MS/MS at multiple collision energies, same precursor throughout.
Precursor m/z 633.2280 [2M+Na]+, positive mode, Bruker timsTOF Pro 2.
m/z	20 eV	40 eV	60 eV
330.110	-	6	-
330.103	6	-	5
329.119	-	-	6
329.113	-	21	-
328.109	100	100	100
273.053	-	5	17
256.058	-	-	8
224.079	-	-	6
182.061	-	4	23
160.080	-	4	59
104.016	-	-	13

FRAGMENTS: 328.109 C15H19N3NaO2S+, 182.061 C7H13NNaOS+, 104.016 C3H6NOS+
FORMULA: C15H19N3O2S
SMILES: CC1(C)CS(=O)CCN1Cc1nc(-c2ccccc2)no1
NAME: 3,3-dimethyl-4-[(3-phenyl-1,2,4-oxadiazol-5-yl)methyl]-1lambda4-thiomorpholin-1-one
